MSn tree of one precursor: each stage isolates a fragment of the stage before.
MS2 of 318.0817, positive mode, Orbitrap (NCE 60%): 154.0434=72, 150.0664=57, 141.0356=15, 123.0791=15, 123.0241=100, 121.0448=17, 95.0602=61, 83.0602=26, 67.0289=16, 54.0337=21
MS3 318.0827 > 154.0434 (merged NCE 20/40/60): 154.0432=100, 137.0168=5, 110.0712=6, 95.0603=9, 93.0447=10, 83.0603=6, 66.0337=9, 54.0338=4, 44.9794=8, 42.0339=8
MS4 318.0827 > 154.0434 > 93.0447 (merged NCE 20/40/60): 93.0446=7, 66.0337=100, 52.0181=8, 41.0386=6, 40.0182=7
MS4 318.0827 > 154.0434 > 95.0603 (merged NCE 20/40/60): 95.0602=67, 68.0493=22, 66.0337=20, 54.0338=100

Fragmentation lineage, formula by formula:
C14H13FN5OS+ -(C8H5FN2O)-> C6H8N3S+ -(CH3NS)-> C5H5N2+
C14H13FN5OS+ -(C8H5FN2O)-> C6H8N3S+ -(CHNS)-> C5H7N2+
- Which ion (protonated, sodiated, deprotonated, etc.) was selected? [M+H]+
- Top-ranked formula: C14H12FN5OS
- Which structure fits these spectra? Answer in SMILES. Cc1cc(N)nc(SCc2nnc(-c3ccc(F)cc3)o2)n1
